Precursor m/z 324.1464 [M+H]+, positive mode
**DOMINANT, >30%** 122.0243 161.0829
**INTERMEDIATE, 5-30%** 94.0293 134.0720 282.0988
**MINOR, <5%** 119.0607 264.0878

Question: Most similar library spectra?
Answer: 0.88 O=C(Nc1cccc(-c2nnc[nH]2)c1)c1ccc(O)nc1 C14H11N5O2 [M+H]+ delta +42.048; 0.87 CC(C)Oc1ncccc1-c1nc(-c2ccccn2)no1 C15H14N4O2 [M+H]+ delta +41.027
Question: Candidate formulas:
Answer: C17H17N5O2 (+2.8 ppm), C14H21ClF3N3 (+4.7 ppm), C13H23ClFN3O3 (-6.4 ppm), C12H17F4N5O (+6.8 ppm), C10H22FN7S2 (+9.0 ppm); 34 CHNOPSFCl formulas within 10 ppm
Question: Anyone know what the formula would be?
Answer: C17H17N5O2
Question: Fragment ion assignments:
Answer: 282.0988 C14H12N5O2+; 161.0829 C8H9N4+; 122.0243 C6H4NO2+; 119.0607 C7H7N2+; 94.0293 C5H4NO+
Question: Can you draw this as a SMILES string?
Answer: n1nc[nH]c1-c1cccc(NC(=O)c2ccc(OC(C)C)nc2)c1
Question: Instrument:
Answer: Bruker timsTOF Pro 2
Question: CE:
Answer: 40 eV
Question: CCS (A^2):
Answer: 192.2
